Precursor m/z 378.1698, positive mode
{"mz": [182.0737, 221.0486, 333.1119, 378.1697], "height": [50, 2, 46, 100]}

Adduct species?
[M+H]+
Q: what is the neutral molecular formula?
C18H24ClN5O2
Connectivity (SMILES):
CN(C)CC(NC(=O)c1cn(C2CCOCC2)nn1)c1ccc(Cl)cc1
Which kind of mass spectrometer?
Bruker timsTOF Pro 2
Collision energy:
20 eV
CCS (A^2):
201.5
